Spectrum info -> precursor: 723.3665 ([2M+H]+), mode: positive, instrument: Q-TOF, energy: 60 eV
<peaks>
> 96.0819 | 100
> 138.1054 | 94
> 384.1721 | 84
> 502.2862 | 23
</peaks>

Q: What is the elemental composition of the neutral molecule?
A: C22H23N3O2
Q: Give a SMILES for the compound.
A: CCc1nnc(C23CCC2CCN3C(=O)Cc2cccc3ccccc23)o1
